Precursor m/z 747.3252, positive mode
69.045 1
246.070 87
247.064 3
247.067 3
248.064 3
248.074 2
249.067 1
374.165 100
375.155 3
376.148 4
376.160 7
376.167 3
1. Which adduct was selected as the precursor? [2M+H]+
2. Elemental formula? C18H23N5O2S
3. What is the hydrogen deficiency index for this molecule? 10
4. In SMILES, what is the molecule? CC(=O)N1CCN(C(=O)CSc2nnc(C)n2-c2ccc(C)cc2)CC1
5. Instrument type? Bruker timsTOF Pro 2
6. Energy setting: stepped 20/40/60 eV
